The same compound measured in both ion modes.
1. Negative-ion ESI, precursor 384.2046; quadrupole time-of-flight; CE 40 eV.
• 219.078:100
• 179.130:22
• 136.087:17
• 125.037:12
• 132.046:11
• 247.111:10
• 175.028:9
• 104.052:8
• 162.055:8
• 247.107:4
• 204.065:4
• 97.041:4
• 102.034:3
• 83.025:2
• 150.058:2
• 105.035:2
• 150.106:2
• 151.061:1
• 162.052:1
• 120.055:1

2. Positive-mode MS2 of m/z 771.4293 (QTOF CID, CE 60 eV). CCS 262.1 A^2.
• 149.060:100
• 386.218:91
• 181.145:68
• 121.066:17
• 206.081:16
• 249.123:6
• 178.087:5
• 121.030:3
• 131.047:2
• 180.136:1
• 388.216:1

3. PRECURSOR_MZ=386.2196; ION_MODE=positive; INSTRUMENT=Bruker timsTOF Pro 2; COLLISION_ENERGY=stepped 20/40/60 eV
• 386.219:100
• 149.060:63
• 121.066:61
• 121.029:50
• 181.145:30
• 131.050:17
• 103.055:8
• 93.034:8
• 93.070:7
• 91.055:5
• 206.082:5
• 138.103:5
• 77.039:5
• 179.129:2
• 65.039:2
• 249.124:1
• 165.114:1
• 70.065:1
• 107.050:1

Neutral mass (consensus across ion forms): 385.2119 from 384.2046 as [M-H]-, 385.2110 from 771.4293 as [2M+H]+, 385.2123 from 386.2196 as [M+H]+
formula: C20H27N5O3
fragments: from the [M+H]+ precursor, 181.145 C9H17N4+, 149.060 C9H9O2+, 131.050 C9H7O+, 121.066 C8H9O+, 121.029 C7H5O2+
name: 2-ethoxy-N-{2-[8-methyl-3-(propan-2-yl)-5H,6H,7H,8H-[1,2,4]triazolo[4,3-a]pyrazin-7-yl]-2-oxoethyl}benzamide
smiles: CCOc1ccccc1C(=O)NCC(=O)N1CCn2c(C(C)C)nnc2C1C
